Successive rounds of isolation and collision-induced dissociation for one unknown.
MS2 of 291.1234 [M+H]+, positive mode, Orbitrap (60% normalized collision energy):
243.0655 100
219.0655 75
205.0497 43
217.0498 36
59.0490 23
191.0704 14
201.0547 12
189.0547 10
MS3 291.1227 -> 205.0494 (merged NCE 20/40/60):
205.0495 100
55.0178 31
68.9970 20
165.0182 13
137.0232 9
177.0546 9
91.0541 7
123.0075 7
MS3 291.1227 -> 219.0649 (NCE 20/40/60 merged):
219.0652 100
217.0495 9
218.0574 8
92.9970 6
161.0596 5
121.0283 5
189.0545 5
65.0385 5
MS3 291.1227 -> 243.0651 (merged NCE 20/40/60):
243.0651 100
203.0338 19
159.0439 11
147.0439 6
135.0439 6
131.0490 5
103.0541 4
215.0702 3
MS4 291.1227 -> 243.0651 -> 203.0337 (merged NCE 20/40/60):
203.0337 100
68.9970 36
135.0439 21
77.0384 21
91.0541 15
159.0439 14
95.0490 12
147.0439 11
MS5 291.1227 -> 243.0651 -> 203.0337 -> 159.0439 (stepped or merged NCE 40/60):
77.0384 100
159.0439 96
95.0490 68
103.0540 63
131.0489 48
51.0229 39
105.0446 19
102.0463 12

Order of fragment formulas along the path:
C16H19O5+ -(C5H10O)-> C11H9O4+
C16H19O5+ -(C4H8O)-> C12H11O4+
C16H19O5+ -(C2H8O)-> C14H11O4+ -(C3H4)-> C11H7O4+ -(CO2)-> C10H7O2+
Proposed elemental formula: C16H18O5
NPClassifier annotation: Polyketides / Chromanes / Chromones
Inferred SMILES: c1c(C)oc2cc3c(c(OC)c2c1=O)CC(C(C)(C)O)O3
Substance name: 5-O-Methylvisamminol
Genus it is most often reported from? Saposhnikovia
